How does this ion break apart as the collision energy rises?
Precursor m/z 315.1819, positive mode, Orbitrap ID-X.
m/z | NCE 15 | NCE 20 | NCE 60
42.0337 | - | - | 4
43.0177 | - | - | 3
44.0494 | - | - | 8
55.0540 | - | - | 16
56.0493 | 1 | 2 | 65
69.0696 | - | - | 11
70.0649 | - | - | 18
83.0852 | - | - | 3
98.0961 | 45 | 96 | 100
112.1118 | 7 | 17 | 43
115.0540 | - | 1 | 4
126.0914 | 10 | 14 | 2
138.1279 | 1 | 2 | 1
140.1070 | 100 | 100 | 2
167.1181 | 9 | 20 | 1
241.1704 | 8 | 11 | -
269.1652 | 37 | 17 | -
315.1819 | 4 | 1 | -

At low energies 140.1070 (C8H14NO+) dominates the spectrum; 98.0961 (C6H12N+) does so at high energies.
1. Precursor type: [M+H]+
2. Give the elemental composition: C17H22N4O2
3. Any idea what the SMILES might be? CC1CCN(C(=O)Cn2cc(C(O)c3ccccc3)nn2)CC1
